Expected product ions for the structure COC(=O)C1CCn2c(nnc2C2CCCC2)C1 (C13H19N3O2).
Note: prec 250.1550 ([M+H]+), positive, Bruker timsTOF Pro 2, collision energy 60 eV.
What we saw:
(69.0699,34) = C5H9+,(78.0338,87),(95.0605,60),(96.0808,36),(122.0716,69) = C6H8N3+,(134.0719,39) = C7H8N3+,(148.0875,53) = C8H10N3+,(150.1031,27) = C8H12N3+,(151.1107,45),(160.0872,45) = C9H10N3+,(162.1031,47) = C9H12N3+,(190.1345,100) = C11H16N3+
Collision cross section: 155.8
